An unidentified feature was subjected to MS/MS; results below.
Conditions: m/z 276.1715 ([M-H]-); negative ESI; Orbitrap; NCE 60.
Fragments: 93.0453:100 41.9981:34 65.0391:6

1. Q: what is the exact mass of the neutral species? 277.1790
2. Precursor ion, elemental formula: C15H22N3O2-
3. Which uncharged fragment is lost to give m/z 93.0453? C10H17NO2
4. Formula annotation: C15H23N3O2
5. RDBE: 6
6. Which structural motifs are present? amide, alcohol, long alkyl chain
7. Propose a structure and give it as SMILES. Cc1nnccc1C(=O)NC1(CO)CCCCCCC1
